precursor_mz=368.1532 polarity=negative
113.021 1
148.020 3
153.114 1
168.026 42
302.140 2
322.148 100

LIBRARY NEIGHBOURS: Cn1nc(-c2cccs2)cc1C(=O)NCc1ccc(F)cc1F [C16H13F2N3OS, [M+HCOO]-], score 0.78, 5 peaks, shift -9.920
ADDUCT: [M+HCOO]-
FORMULA: C15H19F2N5O
PRECURSOR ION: C16H20F2N5O3-
FRAGMENTS: 322.148 C15H18F2N5O-; 168.026 C8H4F2NO-
NEUTRAL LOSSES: CH2O2 (formic acid from the adduct) to 322.148
SMILES: CN(C)CCn1cc(NC(=O)NCc2cc(F)ccc2F)cn1
INSTRUMENT: Bruker timsTOF Pro 2
COLLISION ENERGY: 20 eV
CCS: 195.2
